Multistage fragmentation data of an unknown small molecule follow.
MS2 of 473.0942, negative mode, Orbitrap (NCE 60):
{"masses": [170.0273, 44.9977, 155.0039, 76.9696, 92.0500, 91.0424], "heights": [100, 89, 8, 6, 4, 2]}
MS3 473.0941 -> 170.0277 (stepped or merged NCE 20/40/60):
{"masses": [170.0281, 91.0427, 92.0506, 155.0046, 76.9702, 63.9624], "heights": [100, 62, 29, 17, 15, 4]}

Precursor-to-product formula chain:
C23H22ClN2O5S- -(C16H14ClNO3)-> C7H8NO2S-
Which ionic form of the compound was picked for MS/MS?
[M+HCOO]-
Neutral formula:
C22H21ClN2O3S
What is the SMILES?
CS(=O)(=O)N(Cc1ccc(C(=O)NCc2ccccc2Cl)cc1)c1ccccc1
